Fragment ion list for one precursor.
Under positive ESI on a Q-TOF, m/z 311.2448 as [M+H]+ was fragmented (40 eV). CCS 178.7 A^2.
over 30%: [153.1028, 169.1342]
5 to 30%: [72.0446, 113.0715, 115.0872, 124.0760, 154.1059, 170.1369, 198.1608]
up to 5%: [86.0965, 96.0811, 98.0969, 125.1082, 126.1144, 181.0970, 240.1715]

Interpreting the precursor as [M+H]+ gives M = 311.2448 - 1.0073, i.e. 310.2375 Da.
Within 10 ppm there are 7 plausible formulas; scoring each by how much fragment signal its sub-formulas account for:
C9H30N10S -0.1 ppm, 2%
C16H30N4O2 +2.1 ppm, 91%
C9H27FN10O +7.1 ppm, 10%
Result: C16H30N4O2 explains the most MS/MS signal at +2.1 ppm, RDBE 4.
Proposed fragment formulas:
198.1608 C10H20N3O+, loss of C6H11NO
169.1342 C9H17N2O+, loss of C7H14N2O
153.1028 C8H13N2O+, loss of C8H18N2O
125.1082 C7H13N2+, loss of C9H18N2O2
124.0760 C7H10NO+, loss of C9H21N3O
115.0872 C5H11N2O+, loss of C11H20N2O
113.0715 C5H9N2O+, loss of C11H22N2O
98.0969 C6H12N+, loss of C10H19N3O2
72.0446 C3H6NO+, loss of C13H25N3O
Structural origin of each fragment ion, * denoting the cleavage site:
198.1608 *CN1CCN(C(=O)N(C)C)CC1(C)C
125.1082 *CN1CCN(*)CC1(C)C
124.0760 *CC(=O)N1CCCCC1
72.0446 *C(=O)N(C)C
The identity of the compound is CN(C)C(=O)N1CCN(CC(=O)N2CCCCC2)C(C)(C)C1, formula C16H30N4O2.
